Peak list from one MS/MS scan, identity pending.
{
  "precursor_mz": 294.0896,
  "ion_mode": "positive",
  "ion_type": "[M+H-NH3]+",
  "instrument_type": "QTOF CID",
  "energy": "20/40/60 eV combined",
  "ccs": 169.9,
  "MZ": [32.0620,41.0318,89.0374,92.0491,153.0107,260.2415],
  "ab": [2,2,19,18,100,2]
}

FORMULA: C15H19ClN2O3
SMILES: COCC1(C(N)=O)CCCN1C(=O)c1ccc(Cl)c(C)c1
